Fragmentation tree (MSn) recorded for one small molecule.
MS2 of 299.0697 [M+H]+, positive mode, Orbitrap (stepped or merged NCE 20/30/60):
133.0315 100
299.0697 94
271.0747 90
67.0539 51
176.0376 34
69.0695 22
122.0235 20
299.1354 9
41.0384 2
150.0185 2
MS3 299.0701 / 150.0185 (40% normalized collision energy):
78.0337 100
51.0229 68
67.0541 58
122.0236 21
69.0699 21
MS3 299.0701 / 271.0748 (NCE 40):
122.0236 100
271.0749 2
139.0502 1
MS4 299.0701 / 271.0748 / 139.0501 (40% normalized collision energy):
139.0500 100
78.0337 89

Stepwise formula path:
C12H15N2O5S+, minus C5H11NO2S gives C7H4NO3+
C12H15N2O5S+, minus CO gives C11H15N2O4S+, minus C5H8O2S gives C6H7N2O2+
formula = C12H14N2O5S
smiles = O=C(NC1CCCS(=O)(=O)C1)c1ccc(C(=O)O)nc1
name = 5-[(1,1-dioxo-1lambda6-thian-3-yl)carbamoyl]pyridine-2-carboxylic acid
